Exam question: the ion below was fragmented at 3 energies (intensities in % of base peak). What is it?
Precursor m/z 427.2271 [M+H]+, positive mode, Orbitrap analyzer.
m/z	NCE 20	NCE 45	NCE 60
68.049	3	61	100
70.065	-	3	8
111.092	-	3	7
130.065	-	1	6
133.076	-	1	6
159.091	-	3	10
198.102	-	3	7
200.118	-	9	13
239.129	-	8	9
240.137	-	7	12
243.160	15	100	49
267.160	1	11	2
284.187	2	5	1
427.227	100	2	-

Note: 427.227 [C22H31N6OS+] is the top peak at low CE, replaced by 68.049 [C4H6N+] once the energy is high.
formula	C22H30N6OS
smiles	Cc1cc(N2CCN(C3CNC(C(=O)N4CCSC4)C3)CC2)n(-c2ccccc2)n1
name	Teneligliptin
